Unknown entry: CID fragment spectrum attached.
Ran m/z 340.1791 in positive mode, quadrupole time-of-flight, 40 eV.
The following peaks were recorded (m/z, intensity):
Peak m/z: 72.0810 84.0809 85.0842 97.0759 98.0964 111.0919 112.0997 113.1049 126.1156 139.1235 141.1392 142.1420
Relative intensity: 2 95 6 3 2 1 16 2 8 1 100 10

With [M+H]+ as the ion type, we get M = 340.1791 - 1.0073 = 339.1718.
Of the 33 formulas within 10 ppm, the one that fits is C17H26ClN3O2 (+1.4 ppm, RDBE 6).
Reading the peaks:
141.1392 C8H17N2+, loss of C9H10ClNO2
126.1156 C7H14N2+, loss of C10H13ClNO2
112.0997 C6H12N2+, loss of C11H15ClNO2
84.0809 C5H10N+, loss of C12H17ClN2O2
Fragment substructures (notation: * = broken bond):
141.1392 *C(C)N1CCN(CC)CC1
112.0997 *N1CCN(CC)CC1
Solution: N-(4-chloro-2-methoxy-5-methylphenyl)-2-(4-ethylpiperazin-1-yl)propanamide (C17H26ClN3O2), SMILES CCN1CCN(C(C)C(=O)Nc2cc(C)c(Cl)cc2OC)CC1.
